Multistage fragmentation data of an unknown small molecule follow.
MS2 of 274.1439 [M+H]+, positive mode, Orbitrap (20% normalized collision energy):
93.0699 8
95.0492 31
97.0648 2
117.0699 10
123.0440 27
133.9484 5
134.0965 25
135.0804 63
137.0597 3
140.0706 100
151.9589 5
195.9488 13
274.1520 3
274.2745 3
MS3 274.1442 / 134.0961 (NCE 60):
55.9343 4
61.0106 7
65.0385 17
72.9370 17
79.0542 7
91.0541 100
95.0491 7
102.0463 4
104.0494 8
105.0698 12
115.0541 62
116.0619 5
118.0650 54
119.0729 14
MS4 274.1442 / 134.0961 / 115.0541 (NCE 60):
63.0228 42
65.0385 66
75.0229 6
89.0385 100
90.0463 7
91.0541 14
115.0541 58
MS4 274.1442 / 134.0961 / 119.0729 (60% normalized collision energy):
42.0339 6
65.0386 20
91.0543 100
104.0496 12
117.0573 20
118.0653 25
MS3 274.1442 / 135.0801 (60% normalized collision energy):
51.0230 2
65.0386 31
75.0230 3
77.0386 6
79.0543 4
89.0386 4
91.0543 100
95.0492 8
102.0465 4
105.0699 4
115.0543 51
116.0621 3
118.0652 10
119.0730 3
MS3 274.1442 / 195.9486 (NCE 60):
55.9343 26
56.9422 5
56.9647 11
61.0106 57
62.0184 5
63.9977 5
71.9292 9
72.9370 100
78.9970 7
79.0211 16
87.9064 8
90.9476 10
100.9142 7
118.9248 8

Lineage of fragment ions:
C16H20NO3+, minus C7H8O3 gives C9H12N+, minus H5N gives C9H7+
C16H20NO3+, minus C7H8O3 gives C9H12N+, minus CH3 gives C8H9N+
C16H20NO3+, minus C7H9NO2 gives C9H11O+
From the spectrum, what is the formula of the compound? C16H19NO3
Enter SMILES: Cc1ccc(CC(=O)NC(CO)c2ccccc2C)o1
